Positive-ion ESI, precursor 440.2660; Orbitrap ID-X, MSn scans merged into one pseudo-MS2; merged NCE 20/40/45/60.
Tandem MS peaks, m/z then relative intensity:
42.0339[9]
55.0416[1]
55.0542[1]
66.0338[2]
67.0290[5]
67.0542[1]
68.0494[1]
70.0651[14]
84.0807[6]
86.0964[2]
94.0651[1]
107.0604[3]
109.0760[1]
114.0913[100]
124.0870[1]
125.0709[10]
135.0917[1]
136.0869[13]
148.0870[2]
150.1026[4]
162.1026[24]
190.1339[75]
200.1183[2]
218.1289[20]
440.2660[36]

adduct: [M+H]+
formula: C24H33N5O3
groups: amide; tertiary amine; benzene ring; piperidine; morpholine; pyrimidine
smiles: Cc1cc(C)nc(N2CCCC(C(=O)Nc3ccccc3OCCN3CCOCC3)C2)n1
name: EiM08-38574
